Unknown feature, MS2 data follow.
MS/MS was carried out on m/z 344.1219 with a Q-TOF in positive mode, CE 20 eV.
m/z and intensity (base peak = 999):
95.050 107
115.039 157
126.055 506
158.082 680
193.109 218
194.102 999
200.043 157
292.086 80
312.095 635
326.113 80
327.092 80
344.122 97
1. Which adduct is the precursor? [M+H]+
2. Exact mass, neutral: 343.1144
3. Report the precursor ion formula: C15H17F3N3O3+
4. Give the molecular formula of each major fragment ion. 312.095 C14H13F3N3O2+, 158.082 C7H12NO3+, 126.055 C6H8NO2+
5. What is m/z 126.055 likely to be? C6H8NO2+
6. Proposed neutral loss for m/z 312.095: CH4O
7. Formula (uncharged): C15H16F3N3O3
8. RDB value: 8
9. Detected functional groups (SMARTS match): carboxylic acid, nitrile, pyridine, trifluoromethyl
10. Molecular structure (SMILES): N(CC(C(=O)O)C1CCOCC1)c1ccc(C(F)(F)F)c(C#N)n1
